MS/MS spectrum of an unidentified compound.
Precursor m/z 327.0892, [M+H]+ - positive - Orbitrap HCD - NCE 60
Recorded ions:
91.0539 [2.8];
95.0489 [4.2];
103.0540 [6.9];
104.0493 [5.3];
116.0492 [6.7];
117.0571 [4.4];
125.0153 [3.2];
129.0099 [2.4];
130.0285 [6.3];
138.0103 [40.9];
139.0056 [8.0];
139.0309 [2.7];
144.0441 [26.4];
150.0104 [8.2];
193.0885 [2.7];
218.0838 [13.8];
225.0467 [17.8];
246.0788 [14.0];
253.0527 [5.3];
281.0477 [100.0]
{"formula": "C18H15ClN2O2", "name": "ethyl 1-(4-chlorophenyl)-3-phenyl-1H-pyrazole-4-carboxylate", "smiles": "c1cc(Cl)ccc1-n1cc(C(=O)OCC)c(-c2ccccc2)n1"}
